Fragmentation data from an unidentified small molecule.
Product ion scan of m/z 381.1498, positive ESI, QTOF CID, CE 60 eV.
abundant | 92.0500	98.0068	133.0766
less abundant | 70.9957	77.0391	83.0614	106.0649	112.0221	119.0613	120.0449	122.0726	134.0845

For [M+H]+ the neutral molecule weighs 381.1498 - 1.0073 = 380.1425.
Accurate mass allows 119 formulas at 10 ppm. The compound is C19H20N6OS (+1.6 ppm, 13 rings plus double bonds).
Given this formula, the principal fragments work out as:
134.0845 C8H10N2+, loss of C11H11N4OS
133.0766 C8H9N2+, loss of C11H12N4OS
120.0449 C7H6NO+, loss of C12H15N5S
98.0068 C4H4NS+, loss of C15H17N5O
92.0500 C6H6N+, loss of C13H15N5OS
Fragmentation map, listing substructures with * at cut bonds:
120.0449 *C(=O)Nc1ccccc1
98.0068 *Cc1cscn1
92.0500 *Nc1ccccc1
Final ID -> O=C(Nc1ccccc1)c1ccc(N2CCN(Cc3cscn3)CC2)nn1 | C19H20N6OS
